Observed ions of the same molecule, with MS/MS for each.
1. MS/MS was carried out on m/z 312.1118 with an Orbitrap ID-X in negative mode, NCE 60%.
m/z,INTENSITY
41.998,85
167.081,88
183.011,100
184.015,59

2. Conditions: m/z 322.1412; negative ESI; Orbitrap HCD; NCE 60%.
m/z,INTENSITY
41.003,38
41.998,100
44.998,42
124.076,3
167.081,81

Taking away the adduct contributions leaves 277.1424 from 312.1118 as [M+Cl]-, 277.1430 from 322.1412 as [M+HCOO]-.
{"formula": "C14H19N3O3", "fragments": "from the [M+Cl]- precursor, 41.998 CNO-", "smiles": "NC(=O)C1(NC(=O)c2cc(C3CC3)no2)CCCCC1"}
